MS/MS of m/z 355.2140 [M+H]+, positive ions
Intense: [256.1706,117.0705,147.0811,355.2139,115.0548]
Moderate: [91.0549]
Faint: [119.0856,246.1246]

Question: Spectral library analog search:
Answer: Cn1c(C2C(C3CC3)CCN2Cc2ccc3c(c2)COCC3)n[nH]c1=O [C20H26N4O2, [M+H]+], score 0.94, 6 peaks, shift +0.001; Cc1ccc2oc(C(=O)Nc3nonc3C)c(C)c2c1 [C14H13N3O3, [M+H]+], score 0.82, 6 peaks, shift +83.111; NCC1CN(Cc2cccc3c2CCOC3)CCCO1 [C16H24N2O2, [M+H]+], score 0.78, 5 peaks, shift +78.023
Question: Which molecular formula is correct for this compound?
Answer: C20H26N4O2
Question: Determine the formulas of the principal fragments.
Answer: 256.1706 C17H22NO+; 147.0811 C10H11O+; 117.0705 C9H9+; 115.0548 C9H7+; 91.0549 C7H7+
Question: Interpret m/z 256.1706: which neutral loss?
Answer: C3H5N3O
Question: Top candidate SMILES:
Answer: Cn1c(C2C(C3CC3)CCN2Cc2cccc3c2CCOC3)n[nH]c1=O
Question: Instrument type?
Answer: Bruker timsTOF Pro 2
Question: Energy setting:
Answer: stepped 20/40/60 eV
